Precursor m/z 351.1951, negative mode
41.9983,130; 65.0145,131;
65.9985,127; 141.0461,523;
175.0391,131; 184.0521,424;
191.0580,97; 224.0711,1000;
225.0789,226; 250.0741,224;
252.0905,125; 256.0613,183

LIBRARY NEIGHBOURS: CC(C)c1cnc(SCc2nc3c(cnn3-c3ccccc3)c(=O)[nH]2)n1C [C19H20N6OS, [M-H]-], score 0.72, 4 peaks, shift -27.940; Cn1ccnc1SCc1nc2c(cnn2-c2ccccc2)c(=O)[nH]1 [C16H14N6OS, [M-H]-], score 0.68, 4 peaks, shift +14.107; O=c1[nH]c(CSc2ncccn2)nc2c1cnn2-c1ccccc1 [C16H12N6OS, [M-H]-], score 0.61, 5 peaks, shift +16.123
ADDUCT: [M-H]-
CANDIDATE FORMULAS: C16H33O6P (+2.6 ppm), C19H24N6O (+3.5 ppm), C14H30FN4O3P (-4.5 ppm); 20 CHNOPSFCl formulas within 5 ppm
FORMULA: C19H24N6O
PRECURSOR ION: C19H23N6O-
DIAGNOSTIC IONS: 41.9983 = cyanate
SMILES: CCN1CCN(Cc2nc3c(cnn3-c3ccccc3)c(=O)[nH]2)CC1C
INSTRUMENT: Orbitrap ID-X
COLLISION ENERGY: 60% (normalized)
